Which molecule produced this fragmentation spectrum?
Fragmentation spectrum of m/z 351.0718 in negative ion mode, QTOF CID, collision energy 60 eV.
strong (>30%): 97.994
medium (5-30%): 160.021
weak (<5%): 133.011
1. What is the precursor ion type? [M-H]-
2. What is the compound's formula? C18H13FN4OS
3. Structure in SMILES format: O=C(N=c1sccn1Cc1ccccc1F)c1c[nH]c2ncccc12
4. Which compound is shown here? N-{3-[(2-fluorophenyl)methyl]-2,3-dihydro-1,3-thiazol-2-ylidene}-1H-pyrrolo[2,3-b]pyridine-3-carboxamide
